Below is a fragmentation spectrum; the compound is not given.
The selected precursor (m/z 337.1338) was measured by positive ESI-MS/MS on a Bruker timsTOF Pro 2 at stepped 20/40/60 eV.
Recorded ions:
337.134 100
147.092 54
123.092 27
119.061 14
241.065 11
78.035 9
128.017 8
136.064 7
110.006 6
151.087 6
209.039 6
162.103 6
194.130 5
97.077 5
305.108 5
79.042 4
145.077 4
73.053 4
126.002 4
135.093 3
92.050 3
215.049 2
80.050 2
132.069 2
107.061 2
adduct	[M+H]+
neutral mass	336.1256
precursor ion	C15H21N4O3S+
formula	C15H20N4O3S
rdbe	8
groups	methoxy; sulfonamide; pyridine; pyrrolidine; imidazole
smiles	COC1CC(c2nc(C)c(C)[nH]2)N(S(=O)(=O)c2ccccn2)C1
